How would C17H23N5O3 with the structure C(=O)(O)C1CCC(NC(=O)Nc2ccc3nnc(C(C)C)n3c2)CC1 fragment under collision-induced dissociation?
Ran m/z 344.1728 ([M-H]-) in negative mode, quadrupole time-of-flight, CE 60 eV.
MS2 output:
124.076	11
142.087	100
160.075	2
168.068	3
175.098	36
